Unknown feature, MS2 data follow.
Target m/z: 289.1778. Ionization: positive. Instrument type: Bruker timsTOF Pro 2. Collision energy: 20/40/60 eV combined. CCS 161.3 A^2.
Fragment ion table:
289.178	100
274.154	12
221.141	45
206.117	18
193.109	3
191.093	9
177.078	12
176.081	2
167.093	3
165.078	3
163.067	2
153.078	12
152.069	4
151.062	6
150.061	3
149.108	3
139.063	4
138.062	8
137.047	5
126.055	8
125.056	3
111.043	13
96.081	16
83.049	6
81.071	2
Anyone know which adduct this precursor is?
[M+H]+
Neutral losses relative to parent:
CH3 (a methyl radical) to 274.154
Q: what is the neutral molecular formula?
C14H20N6O
Deduced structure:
COc1c(N)ncnc1N1CCC(Cn2cccn2)CC1
Molecule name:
5-methoxy-6-{4-[(1H-pyrazol-1-yl)methyl]piperidin-1-yl}pyrimidin-4-amine
